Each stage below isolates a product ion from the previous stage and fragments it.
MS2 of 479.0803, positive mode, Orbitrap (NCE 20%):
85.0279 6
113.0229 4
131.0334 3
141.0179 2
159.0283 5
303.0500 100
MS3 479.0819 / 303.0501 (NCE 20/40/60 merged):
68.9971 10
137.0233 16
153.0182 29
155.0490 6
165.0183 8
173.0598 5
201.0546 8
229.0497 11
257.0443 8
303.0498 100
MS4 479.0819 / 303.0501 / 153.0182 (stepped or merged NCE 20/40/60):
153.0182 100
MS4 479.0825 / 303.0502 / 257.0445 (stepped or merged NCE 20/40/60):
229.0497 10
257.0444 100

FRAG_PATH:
C21H19O13+, minus C6H8O6 gives C15H11O7+, minus CH2O2 gives C14H9O5+
What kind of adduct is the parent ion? [M+H]+
Neutral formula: C21H18O13
Superclass/class: Flavonoid glycosides
Natural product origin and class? Shikimates and Phenylpropanoids; Flavonoids; Flavonols
SMILES: O=C(O)C1OC(Oc2c(-c3ccc(O)c(O)c3)oc3cc(O)cc(O)c3c2=O)C(O)C(O)C1O
Name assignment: quercetin 3-O-glucuronide
